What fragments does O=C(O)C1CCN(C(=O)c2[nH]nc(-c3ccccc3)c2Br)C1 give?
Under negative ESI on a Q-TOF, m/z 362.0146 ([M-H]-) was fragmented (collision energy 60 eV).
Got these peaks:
78.9185 100
117.9290 25
141.0458 6
220.9720 8
